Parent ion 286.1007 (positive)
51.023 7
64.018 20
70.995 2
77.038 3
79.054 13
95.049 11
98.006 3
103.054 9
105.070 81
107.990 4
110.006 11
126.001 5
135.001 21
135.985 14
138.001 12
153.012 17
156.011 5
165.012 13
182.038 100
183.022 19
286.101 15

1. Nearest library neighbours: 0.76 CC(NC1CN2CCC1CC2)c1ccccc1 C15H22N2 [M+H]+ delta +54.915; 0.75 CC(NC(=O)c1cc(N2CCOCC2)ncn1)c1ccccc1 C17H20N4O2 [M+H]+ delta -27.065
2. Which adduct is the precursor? [M+H]+
3. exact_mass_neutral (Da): 285.0936
4. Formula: C15H15N3OS
5. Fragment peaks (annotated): 182.038 C7H8N3OS+; 153.012 C6H5N2OS+; 135.985 C6H2NOS+; 135.001 C6H3N2S+; 105.070 C8H9+
6. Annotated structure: CC(NCc1nc(=O)c2sccc2[nH]1)c1ccccc1
7. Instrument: Orbitrap ID-X, MSn scans merged into one pseudo-MS2
8. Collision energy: NCE 15/20/40/60 merged
